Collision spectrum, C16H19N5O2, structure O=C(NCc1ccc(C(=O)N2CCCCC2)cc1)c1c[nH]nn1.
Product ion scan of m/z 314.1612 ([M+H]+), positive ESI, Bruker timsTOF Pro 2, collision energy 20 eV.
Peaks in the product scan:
**large (above 30% of base peak)** 314.162 [C16H20N5O2+] 202.123 [C13H16NO+] 201.066 [C11H9N2O2+] 257.129
**medium (5-30%)** 231.150 204.138 [C13H18NO+] 258.161 286.155 174.128 [C12H16N+] 219.150 [C13H19N2O+] 229.134 [C14H17N2O+] 112.076 [C6H10NO+] 245.128 [C14H17N2O2+] 91.055 [C7H7+] 173.071 [C10H9N2O+] 229.073 [C11H9N4O2+]
CCS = 182.5
